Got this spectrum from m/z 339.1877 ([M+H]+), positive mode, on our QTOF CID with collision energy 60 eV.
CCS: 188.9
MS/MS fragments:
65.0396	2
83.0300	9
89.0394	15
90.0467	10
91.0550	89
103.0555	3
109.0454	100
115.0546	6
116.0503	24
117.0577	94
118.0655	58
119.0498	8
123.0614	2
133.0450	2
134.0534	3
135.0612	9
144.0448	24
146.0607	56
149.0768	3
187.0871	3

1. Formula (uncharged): C21H23FN2O
2. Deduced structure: O=C(c1ccc2c(c1)CNC2)N1CCC(Cc2ccccc2F)CC1
